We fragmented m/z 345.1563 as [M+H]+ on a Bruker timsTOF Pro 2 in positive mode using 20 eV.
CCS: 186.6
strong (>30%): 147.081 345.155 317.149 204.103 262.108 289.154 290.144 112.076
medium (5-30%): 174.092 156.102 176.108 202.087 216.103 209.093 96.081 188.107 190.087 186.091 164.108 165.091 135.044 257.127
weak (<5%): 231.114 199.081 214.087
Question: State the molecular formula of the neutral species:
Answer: C17H20N4O4
Question: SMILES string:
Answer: COc1ccc(C2(NC(=O)c3cn(C4COCC4O)nn3)CC2)cc1
